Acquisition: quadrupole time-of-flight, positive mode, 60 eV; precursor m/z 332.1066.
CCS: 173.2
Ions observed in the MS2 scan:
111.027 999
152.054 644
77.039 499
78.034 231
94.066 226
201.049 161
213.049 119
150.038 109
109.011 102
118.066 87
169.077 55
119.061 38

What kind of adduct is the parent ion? [M+H]+. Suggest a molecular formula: C16H17N3O3S. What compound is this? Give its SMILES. Cc1nc2c(s1)C(N(C)C(=O)c1cccc(C(=O)O)n1)CCC2.
